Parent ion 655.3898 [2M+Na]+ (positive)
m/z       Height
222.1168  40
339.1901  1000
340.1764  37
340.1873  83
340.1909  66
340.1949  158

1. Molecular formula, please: C16H24N6O
2. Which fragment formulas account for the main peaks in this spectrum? 339.1901 C16H24N6NaO+
3. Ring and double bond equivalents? 8
4. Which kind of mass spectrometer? Bruker timsTOF Pro 2
5. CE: 60 eV
6. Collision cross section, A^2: 244.1
